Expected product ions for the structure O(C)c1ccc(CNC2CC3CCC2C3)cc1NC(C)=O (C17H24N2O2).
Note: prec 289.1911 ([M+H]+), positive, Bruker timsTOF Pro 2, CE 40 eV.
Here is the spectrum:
strong | 136.076 [C8H10NO+]	146.061 [C9H8NO+]	178.087 [C10H12NO2+]
medium | 121.052 [C7H7NO+]	137.060
weak | 77.039 [C6H5+]	91.054 [C7H7+]	93.057 [C6H7N+]	105.034 [C7H5O+]	108.081 [C7H10N+]	109.065 [C7H9O+]
